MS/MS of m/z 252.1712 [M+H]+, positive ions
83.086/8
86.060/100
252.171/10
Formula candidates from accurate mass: C13H21N3O2 (+2.2 ppm), C10H22FN3O3 (-2.4 ppm), C11H26NO3P (-4.4 ppm), C8H22ClN7 (+5.6 ppm); 5 CHNOPSFCl formulas within 10 ppm. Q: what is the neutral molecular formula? C13H21N3O2. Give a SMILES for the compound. Cc1noc(C)c1N(C)C(=O)NC1CCCCC1. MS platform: Bruker timsTOF Pro 2. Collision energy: 20/40/60 eV combined. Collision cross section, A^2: 159.9.
